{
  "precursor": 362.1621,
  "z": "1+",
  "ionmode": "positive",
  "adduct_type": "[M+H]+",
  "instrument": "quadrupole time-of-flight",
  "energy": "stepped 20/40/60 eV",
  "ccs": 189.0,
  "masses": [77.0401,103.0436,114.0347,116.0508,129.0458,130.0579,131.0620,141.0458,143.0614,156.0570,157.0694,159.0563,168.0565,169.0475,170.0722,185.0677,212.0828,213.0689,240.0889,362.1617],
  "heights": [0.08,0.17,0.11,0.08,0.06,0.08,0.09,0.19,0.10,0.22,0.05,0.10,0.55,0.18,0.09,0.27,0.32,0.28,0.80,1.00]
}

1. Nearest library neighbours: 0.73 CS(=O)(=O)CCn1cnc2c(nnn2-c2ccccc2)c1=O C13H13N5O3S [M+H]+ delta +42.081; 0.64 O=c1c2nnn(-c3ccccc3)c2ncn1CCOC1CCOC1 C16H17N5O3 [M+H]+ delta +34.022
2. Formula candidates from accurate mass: C20H19N5O2 (+2.6 ppm), C15H20ClN9 (+5.0 ppm), C18H18F3N5 (+9.4 ppm); 67 CHNOPSFCl formulas within 10 ppm
3. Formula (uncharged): C20H19N5O2
4. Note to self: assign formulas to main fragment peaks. 240.0889 C12H10N5O+; 77.0401 C6H5+
5. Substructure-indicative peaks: 77.0401 = phenyl
6. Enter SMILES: Cc1cccc(C)c1OCCn1cnc2c(nnn2-c2ccccc2)c1=O
7. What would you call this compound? 6-[2-(2,6-dimethylphenoxy)ethyl]-3-phenyl-3H,6H,7H-[1,2,3]triazolo[4,5-d]pyrimidin-7-one
